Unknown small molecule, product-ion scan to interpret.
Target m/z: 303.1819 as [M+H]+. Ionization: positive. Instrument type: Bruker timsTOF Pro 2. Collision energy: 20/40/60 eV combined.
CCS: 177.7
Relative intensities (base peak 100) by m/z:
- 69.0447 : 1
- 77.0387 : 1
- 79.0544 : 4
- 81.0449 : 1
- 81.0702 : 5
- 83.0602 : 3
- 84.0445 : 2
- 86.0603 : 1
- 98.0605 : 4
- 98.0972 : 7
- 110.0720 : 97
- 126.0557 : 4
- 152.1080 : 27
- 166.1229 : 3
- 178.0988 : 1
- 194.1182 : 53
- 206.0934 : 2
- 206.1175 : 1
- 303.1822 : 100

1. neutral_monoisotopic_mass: 302.1743
2. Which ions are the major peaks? 194.1182 C11H16NO2+; 152.1080 C9H14NO+; 110.0720 C5H8N3+; 98.0972 C6H12N+; 81.0702 C6H9+
3. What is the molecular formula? C16H22N4O2
4. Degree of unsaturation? 8
5. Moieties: amide; lactam; pyrazole
6. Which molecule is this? 5-(3-cyclopropylazetidine-1-carbonyl)-1-(1-methyl-1H-pyrazol-4-yl)piperidin-2-one
7. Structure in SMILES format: Cn1cc(N2CC(C(=O)N3CC(C4CC4)C3)CCC2=O)cn1
